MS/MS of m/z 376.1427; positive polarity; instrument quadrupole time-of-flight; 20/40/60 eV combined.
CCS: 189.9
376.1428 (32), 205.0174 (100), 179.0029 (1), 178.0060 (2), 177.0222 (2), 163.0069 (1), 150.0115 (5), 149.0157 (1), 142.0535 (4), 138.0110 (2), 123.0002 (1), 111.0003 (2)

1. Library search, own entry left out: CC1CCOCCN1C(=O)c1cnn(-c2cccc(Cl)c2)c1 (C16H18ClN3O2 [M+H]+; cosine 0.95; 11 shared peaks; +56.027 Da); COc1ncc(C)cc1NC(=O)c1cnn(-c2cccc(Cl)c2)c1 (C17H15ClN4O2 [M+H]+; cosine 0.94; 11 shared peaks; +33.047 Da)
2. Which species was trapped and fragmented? [M+H]+
3. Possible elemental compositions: C20H17F4N3 (-1.2 ppm), C19H22ClN3O3 (+1.2 ppm), C17H21N5O3S (-2.9 ppm), C15H23F5NO2P (-8.6 ppm), C15H17F4N5O2 (+9.6 ppm); 98 CHNOPSFCl formulas within 10 ppm
4. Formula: C19H22ClN3O3
5. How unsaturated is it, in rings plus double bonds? 10
6. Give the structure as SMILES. Clc1cccc(-n2cc(C(=O)N3CCOCC4(CCOCC4)C3)cn2)c1
